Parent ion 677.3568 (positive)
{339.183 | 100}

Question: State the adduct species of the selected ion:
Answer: [2M+H]+
Question: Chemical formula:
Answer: C19H22N4O2
Question: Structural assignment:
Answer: C1CN(C(=O)NC(C)c2ccc(-c3cccnc3)cc2)CCC(=O)N1
Question: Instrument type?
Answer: Bruker timsTOF Pro 2
Question: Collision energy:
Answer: 20 eV
Question: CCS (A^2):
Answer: 241.9
